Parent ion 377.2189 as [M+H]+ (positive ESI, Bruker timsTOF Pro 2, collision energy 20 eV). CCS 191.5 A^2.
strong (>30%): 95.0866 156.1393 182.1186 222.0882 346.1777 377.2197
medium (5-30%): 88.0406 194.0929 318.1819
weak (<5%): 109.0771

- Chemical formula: C19H28N4O4
- Resolved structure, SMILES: CN1C(=O)COC(C(=O)N2CCOCC3(CCCC3)C2)C1c1cnn(C)c1
